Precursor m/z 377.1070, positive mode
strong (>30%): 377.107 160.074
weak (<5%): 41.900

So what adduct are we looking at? [M+H]+
Best-fit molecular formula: C20H16N4O2S
Label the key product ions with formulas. 160.074 C8H8N4+
The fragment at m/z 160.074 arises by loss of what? C12H9O2S
What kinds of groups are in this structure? sulfonamide, benzene ring, pyridine, pyrazole
Structure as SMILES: O=S(=O)(Nc1cc(-c2cccnc2)[nH]n1)c1cccc(-c2ccccc2)c1
Instrument: Orbitrap ID-X
CE: NCE 20
